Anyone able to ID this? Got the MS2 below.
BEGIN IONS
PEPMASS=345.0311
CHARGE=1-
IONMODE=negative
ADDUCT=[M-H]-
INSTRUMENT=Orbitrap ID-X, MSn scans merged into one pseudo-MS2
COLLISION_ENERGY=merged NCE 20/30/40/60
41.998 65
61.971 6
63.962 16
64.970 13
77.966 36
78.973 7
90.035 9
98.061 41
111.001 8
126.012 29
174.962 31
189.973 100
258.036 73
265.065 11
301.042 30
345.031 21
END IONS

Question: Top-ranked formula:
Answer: C13H15ClN2O5S
Question: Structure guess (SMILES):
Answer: NC(=O)C1CCCN(S(=O)(=O)c2ccc(C(=O)O)cc2Cl)C1
Question: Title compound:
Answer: 4-[(3-carbamoylpiperidin-1-yl)sulfonyl]-3-chlorobenzoic acid
